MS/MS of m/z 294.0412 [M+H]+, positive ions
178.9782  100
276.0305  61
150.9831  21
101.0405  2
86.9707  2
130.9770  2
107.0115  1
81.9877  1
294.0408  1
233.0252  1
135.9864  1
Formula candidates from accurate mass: C6H14ClFN3O5P (-1.5 ppm), C11H10F3NO3S (+2.0 ppm), C10H9F2NO7 (-2.7 ppm), C8H11N3O7S (+7.3 ppm), C7H13ClFNO8 (+8.7 ppm); 54 CHNOPSFCl formulas within 10 ppm
Candidate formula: C11H10F3NO3S
Deduced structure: O=C(NCC1(C(=O)O)CC1)c1cscc1C(F)(F)F
Instrument: Bruker timsTOF Pro 2
Energy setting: stepped 20/40/60 eV
CCS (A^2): 153.7
